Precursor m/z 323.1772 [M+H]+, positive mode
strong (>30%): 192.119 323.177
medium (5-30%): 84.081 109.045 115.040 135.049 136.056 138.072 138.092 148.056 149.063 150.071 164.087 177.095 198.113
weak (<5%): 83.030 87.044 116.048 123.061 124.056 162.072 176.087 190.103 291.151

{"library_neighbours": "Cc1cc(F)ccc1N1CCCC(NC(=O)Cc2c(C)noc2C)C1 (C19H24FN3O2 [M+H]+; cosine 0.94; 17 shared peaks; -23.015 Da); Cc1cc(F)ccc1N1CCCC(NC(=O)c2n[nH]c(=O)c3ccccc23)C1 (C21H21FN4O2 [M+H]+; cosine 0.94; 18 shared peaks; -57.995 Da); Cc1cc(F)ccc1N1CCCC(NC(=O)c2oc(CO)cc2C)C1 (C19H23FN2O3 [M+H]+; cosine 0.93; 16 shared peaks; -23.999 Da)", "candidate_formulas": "C14H24F2N2O4 (-1.5 ppm), C17H23FN2O3 (+2.0 ppm), C13H22N8S (+3.4 ppm); 28 CHNOPSFCl formulas within 10 ppm", "formula": "C17H23FN2O3", "diagnostic_ions": "109.045 = fluorobenzyl, 84.081 = tetrahydropyridinium (piperidine type)", "rdbe": "7", "smiles": "COC(=O)CCC(=O)NC1CCCN(c2ccc(F)cc2C)C1", "name": "methyl 3-{[1-(4-fluoro-2-methylphenyl)piperidin-3-yl]carbamoyl}propanoate", "instrument": "Bruker timsTOF Pro 2", "collision_energy": "20/40/60 eV combined", "ccs": "173.5"}
